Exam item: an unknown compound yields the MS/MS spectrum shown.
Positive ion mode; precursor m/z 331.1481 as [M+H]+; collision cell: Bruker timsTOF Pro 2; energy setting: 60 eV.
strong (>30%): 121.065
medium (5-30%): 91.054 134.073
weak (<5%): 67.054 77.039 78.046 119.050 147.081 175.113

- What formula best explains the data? C18H22N2O2S
- Structure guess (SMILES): COc1ccc(C2(C(=O)NCc3csc(C)n3)CCCC2)cc1
- Exam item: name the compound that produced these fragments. 1-(4-methoxyphenyl)-N-[(2-methyl-1,3-thiazol-4-yl)methyl]cyclopentane-1-carboxamide
